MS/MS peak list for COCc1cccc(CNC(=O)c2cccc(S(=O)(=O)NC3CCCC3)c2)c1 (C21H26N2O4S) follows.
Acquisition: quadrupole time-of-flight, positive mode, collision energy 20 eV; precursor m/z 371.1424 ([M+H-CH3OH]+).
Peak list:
Peak: 105.070 / 32 (C8H9+)
Peak: 171.118 / 5
Peak: 250.053 / 8 (C12H12NO3S+)
Peak: 274.054 / 4 (C14H12NO3S+)
Peak: 303.080 / 100 (C15H15N2O3S+)
Peak: 305.079 / 9
Peak: 371.142 / 43 (C20H23N2O3S+)
Collision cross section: 200.7
